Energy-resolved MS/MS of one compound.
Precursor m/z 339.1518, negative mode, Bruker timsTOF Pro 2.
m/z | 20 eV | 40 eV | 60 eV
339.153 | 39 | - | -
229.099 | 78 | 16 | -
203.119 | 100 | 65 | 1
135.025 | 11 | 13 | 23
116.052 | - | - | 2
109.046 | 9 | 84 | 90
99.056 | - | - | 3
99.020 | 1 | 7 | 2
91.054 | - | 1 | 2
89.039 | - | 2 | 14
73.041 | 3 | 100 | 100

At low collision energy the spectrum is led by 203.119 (C12H15N2O-); at high energy, 73.041 (C2H5N2O-) takes over.
What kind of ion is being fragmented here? [M-H]-
Write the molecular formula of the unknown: C20H21FN2O2
Proposed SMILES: O=C(Cc1cccc(F)c1)NCC(=O)NC1CCCc2ccccc21
